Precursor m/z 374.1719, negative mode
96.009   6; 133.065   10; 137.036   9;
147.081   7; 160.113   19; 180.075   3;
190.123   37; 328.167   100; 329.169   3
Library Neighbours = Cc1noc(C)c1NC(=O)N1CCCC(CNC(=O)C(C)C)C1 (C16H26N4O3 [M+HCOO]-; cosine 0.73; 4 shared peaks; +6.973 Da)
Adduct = [M+HCOO]-
Formula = C18H23N3O3
Fragments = 328.167 C18H22N3O3-, 190.123 C12H16NO-, 160.113 C11H14N-, 147.081 C10H11O-, 137.036 C6H5N2O2-, 133.065 C9H9O-, 96.009 C4H2NO2-
Rdbe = 9
Groups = urea, benzene ring, morpholine
Smiles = c1(CC)ccc(C2CN(C(=O)NCc3cc(C)no3)CCO2)cc1
Name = 2-(4-ethylphenyl)-N-[(3-methyl-1,2-oxazol-5-yl)methyl]morpholine-4-carboxamide
Instrument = Bruker timsTOF Pro 2
Collision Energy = 20/40/60 eV combined
Ccs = 197.8
